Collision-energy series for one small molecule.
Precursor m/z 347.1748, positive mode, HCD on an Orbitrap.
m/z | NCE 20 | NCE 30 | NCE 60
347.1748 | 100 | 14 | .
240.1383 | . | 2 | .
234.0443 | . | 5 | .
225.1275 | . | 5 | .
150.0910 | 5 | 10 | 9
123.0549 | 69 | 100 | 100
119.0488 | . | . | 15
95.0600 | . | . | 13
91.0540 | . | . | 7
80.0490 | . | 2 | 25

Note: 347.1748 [C22H23N2O2+] is the top peak at low CE, replaced by 123.0549 [C6H7N2O+] once the energy is high.
1. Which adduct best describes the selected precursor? [M+H]+
2. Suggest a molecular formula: C22H22N2O2
3. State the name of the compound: N-[1-(4-ethoxyphenyl)-2-phenylethyl]isonicotinamide
4. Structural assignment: CCOc1ccc(C(Cc2ccccc2)NC(=O)c2ccncc2)cc1
